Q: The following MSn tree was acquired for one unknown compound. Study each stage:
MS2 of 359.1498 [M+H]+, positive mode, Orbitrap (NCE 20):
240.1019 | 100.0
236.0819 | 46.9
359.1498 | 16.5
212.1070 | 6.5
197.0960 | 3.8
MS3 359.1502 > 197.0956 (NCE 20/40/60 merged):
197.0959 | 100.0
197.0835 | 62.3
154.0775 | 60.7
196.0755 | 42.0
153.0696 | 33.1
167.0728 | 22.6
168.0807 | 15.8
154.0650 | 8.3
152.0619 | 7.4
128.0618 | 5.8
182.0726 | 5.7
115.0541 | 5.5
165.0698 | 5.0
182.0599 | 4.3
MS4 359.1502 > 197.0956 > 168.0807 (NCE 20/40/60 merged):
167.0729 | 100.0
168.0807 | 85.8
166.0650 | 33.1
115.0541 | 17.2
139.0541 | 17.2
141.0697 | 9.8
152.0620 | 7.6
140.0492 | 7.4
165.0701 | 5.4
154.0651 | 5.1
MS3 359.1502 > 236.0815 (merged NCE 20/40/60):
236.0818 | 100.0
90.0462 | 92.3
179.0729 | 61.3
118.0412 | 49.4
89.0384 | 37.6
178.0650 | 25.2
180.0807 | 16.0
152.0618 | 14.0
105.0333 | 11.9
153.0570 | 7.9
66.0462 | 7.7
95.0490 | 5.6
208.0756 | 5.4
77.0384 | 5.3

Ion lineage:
C21H19N4O2+ -(C7H9NO)-> C14H10N3O+
{"formula": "C21H18N4O2", "smiles": "COc1ccccc1NC(=O)c1ccc(Cn2nnc3ccccc32)cc1"}
